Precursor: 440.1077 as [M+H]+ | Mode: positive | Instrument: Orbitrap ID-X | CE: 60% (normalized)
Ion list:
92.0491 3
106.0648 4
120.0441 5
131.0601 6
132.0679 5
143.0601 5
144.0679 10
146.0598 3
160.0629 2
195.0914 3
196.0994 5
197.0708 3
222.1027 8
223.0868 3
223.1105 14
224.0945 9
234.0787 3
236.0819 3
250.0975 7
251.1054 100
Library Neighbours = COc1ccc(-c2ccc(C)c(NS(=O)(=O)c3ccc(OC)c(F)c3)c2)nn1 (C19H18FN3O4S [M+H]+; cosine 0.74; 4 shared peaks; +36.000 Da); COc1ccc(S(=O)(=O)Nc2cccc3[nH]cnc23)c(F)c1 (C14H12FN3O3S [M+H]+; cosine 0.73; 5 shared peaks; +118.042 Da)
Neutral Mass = 439.1002
Candidate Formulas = C22H18FN3O4S (+0.5 ppm), C17H21F3NO7P (-0.8 ppm), C18H23ClN5O2PS (+1.3 ppm), C16H29Cl2F2NO2S2 (+4.4 ppm), C10H19ClF4N9O2P (-4.5 ppm); 134 CHNOPSFCl formulas within 5 ppm
Formula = C22H18FN3O4S
Smiles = COc1ccc(S(=O)(=O)Nc2ccc(-n3c(C)nc4ccccc4c3=O)cc2)cc1F
